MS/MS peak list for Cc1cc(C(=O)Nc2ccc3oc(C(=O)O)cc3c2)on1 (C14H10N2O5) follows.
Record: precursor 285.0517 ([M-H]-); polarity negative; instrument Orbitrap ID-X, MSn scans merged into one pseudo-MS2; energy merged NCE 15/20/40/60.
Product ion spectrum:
41.0031 330
41.9983 407 CNO-
102.0349 29 C7H4N-
115.0189 40 C8H3O-
131.0375 51 C8H5NO-
132.0454 130 C8H6NO-
155.0375 31
156.0455 150
158.0246 999 C9H4NO2-
200.0351 47
202.0139 22 C10H4NO4-
226.0381 55 C12H6N2O3-
241.0613 599 C13H9N2O3-
285.0513 95 C14H9N2O5-
